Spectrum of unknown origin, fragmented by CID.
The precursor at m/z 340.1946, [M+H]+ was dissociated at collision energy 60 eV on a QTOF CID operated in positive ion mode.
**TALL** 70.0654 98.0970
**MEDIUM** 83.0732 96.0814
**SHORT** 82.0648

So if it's [M+H]+, the molecule itself is 340.1946 - 1.0073 = 339.1873 Da.
Filtering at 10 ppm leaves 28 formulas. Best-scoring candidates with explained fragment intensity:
C11H29N7OS2 -0.5 ppm, 100%
C16H23F2N5O +0.8 ppm, 100%
C10H25N7O6 +2.0 ppm, 100%
C19H22FN5 +4.1 ppm, 100%
C15H25N5O4 -9.8 ppm, 100%
C16H23F2N5O and C10H25N7O6 tie on the fragments. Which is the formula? C16H23F2N5O (+0.8 ppm, RDBE 7).
Here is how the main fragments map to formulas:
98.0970 C6H12N+, loss of C10H12F2N4O
96.0814 C6H10N+, loss of C10H14F2N4O
83.0732 C5H9N+, loss of C11H15F2N4O
82.0648 C5H8N+, loss of C11H16F2N4O
70.0654 C4H8N+, loss of C12H16F2N4O; pyrrolinium (proline/pyrrolidine immonium)
Observed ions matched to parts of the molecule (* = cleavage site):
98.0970 *C1CCN(C)CC1
96.0814 *C1CCN(C)CC1
83.0732 *C1CCN(*)CC1
82.0648 *C1CCN(*)CC1
The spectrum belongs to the C16H23F2N5O compound CN1CCC(N2CCC(NC(=O)c3cc(C(F)F)ncn3)C2)CC1.
